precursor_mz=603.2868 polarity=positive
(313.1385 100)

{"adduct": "[2M+Na]+", "neutral_mass": "290.1491", "formula": "C13H18N6O2", "fragments": "313.1385 C13H18N6NaO2+", "instrument": "Bruker timsTOF Pro 2", "collision_energy": "20 eV", "ccs": "238.8"}
